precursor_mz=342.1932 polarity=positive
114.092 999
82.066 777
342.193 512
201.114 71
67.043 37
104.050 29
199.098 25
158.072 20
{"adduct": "[M+H]+", "neutral_mass": "341.1852", "candidate_formulas": "C18H23N5O2 (+2.2 ppm), C15H27N5O2S (-7.7 ppm), C11H28FN7S2 (+8.1 ppm), C13H21F2N9 (-8.4 ppm), C23H23N3 (-9.6 ppm); 32 CHNOPSFCl formulas within 10 ppm", "formula": "C18H23N5O2", "precursor_ion": "C18H24N5O2+", "smiles": "n1nc2n(c1-c1ccccc1)CCN(C(=O)C1CC(OC)CN1C)C2", "instrument": "Bruker timsTOF Pro 2", "collision_energy": "20/40/60 eV combined", "ccs": "181.5"}
